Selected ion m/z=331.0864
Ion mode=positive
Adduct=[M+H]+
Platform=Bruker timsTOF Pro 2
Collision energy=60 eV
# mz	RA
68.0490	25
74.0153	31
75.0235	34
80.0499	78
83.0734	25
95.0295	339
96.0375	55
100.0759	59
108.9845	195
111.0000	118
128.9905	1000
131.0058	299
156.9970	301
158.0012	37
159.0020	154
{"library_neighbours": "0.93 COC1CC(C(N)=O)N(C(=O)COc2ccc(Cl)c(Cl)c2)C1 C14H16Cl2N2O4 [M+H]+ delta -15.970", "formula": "C14H16ClFN2O4", "fragments": "131.0058 C6H5ClF+, 128.9905 C6H3ClF+, 95.0295 C6H4F+", "groups": "amide; methoxy; benzene ring; pyrrolidine; aryl fluoride; aryl chloride", "name": "(2S,4S)-1-[2-(3-chloro-4-fluorophenoxy)acetyl]-4-methoxypyrrolidine-2-carboxamide", "smiles": "c1(Cl)cc(OCC(=O)N2CC(OC)CC2C(N)=O)ccc1F"}
